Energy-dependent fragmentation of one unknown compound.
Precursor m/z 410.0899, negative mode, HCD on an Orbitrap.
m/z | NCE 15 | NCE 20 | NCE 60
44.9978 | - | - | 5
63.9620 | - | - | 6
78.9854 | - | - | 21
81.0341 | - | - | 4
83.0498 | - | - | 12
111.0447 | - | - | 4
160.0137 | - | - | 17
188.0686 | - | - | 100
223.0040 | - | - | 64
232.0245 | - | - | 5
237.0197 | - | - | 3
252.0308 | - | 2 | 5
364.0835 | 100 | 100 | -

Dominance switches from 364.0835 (C15H17F3NO4S-) to 188.0686 (C9H9F3N-) across the collision energy range.
Adduct	[M+HCOO]-
Fragments	364.0835 C15H17F3NO4S-; 188.0686 C9H9F3N-; 83.0498 C5H7O-; 78.9854 CH3O2S-
Formula	C15H18F3NO4S
Smiles	C(NC(=O)C1(O)CCCC1)c1cc(C(F)(F)F)cc(S(C)(=O)=O)c1
